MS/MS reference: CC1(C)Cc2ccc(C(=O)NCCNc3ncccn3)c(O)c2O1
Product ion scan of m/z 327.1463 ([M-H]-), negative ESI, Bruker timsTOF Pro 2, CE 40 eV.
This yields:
big peaks [above 30% of base peak]:
94.0414, 163.0769, 327.1464
mid-size peaks [5-30%]:
232.0979, 206.0815, 137.0830, 188.0706, 202.0866
CCS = 190.0
